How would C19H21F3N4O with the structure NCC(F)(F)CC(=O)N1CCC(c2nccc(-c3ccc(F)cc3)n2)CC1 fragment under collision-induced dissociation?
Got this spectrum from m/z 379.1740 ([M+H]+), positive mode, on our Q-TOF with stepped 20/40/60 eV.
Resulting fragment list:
201.083(6),212.074(27) [C13H9FN2+],213.082(22) [C13H10FN2+],215.100(5),225.084(14),226.090(19) [C14H11FN2+],241.114(81) [C15H14FN2+],256.123(7) [C15H15FN3+],258.141(50),342.142(100) [C19H18F2N3O+],362.149(17) [C19H19F3N3O+],379.174(17) [C19H22F3N4O+]
